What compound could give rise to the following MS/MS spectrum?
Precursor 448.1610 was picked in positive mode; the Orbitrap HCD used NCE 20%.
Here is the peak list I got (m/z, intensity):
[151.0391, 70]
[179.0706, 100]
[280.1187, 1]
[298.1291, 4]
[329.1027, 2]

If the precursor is [M+H]+, then M = 448.1610 - 1.0073 = 447.1537 Da.
Filtering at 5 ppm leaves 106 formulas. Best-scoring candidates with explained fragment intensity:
C23H29NO4S2 -0.2 ppm, 100%
C15H25N7O7S +0.2 ppm, 100%
C23H21N5O5 -1.2 ppm, 100%
C22H25NO9 +1.8 ppm, 100%
No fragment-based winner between C22H25NO9 and C23H21N5O5; C22H25NO9 is assigned (+1.8 ppm, RDBE 11).
Fragment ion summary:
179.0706 C10H11O3+, loss of C12H15NO6
151.0391 C8H7O3+, loss of C14H19NO6
Pieces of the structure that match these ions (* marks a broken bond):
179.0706 *C(=O)c1c(C)c(C)c(O)c(C)c1O
Structure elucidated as Cc1cc(OC(=O)c2c(C)c(C)c(O)c(C)c2O)cc(O)c1C(=O)NC(C(=O)O)C(C)O; its formula is C22H25NO9.
